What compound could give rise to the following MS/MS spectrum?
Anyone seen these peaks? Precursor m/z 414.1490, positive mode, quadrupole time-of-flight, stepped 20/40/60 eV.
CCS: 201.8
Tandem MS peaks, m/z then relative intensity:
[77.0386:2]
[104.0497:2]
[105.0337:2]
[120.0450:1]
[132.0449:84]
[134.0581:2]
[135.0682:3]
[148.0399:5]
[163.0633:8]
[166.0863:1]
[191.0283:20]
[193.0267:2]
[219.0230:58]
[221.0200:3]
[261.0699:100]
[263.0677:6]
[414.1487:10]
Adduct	[M+H]+
Formula	C21H23N3O4S
Groups	amide, methoxy, thioether, benzene ring, pyrimidine
Smiles	CCCn1c(SCC(=O)Nc2ccc(OC)c(OC)c2)nc2ccccc2c1=O
Name	N-(3,4-dimethoxyphenyl)-2-[(4-oxo-3-propyl-3,4-dihydroquinazolin-2-yl)sulfanyl]acetamide
